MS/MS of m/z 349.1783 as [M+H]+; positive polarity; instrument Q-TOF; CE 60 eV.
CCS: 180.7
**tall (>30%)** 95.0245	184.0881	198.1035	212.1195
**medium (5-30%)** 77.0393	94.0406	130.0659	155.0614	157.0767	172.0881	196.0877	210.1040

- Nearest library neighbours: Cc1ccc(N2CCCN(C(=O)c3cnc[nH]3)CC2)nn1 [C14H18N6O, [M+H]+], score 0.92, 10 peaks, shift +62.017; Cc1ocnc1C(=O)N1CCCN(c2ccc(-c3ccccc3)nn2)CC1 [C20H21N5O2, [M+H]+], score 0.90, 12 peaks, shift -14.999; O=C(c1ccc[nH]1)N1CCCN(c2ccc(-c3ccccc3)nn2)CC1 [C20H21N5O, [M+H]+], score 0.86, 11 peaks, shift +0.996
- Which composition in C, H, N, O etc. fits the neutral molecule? C19H20N6O
- Peak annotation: 212.1195 C13H14N3+; 184.0881 C11H10N3+; 95.0245 C4H3N2O+
- Indicative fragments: 77.0393 = phenyl
- Contained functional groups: amide, benzene ring, pyrazole
- So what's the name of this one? 1-(6-phenylpyridazin-3-yl)-4-(1H-pyrazole-3-carbonyl)-1,4-diazepane
- Propose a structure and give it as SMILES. O=C(c1cc[nH]n1)N1CCCN(c2ccc(-c3ccccc3)nn2)CC1
